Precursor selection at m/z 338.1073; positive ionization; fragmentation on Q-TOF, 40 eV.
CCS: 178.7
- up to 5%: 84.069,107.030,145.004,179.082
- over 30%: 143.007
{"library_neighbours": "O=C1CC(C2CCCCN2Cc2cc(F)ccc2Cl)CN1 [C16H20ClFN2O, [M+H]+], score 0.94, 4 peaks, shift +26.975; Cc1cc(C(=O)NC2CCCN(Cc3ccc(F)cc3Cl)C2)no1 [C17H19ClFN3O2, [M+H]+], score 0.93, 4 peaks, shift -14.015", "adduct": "[M+H]+", "neutral_mass": "337.0993", "candidate_formulas": "C16H17ClFN3O2 (+2.0 ppm), C15H17FN3O3P (+2.6 ppm), C10H19ClF3N3O4 (-4.7 ppm), C9H19F4N5S2 (-5.3 ppm); 74 CHNOPSFCl formulas within 10 ppm", "formula": "C16H17ClFN3O2", "precursor_ion": "C16H18ClFN3O2+", "smiles": "Cc1cc(C(=O)N2CCN(Cc3c(F)cccc3Cl)CC2)on1", "name": "1-[(2-chloro-6-fluorophenyl)methyl]-4-(3-methyl-1,2-oxazole-5-carbonyl)piperazine"}
